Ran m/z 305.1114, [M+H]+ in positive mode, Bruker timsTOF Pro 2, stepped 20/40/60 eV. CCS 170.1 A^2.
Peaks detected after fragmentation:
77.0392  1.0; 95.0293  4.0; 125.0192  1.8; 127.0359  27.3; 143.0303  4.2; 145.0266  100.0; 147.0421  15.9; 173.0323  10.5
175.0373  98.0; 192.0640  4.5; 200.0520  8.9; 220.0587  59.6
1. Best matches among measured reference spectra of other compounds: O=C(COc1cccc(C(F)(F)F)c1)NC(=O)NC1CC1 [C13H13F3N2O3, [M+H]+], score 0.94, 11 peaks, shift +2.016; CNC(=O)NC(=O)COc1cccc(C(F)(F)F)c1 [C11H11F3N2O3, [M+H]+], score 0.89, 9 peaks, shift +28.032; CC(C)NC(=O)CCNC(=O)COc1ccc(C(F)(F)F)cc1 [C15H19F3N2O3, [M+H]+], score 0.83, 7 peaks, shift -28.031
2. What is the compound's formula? C13H15F3N2O3
3. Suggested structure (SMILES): CCCNC(=O)NC(=O)COc1cccc(C(F)(F)F)c1
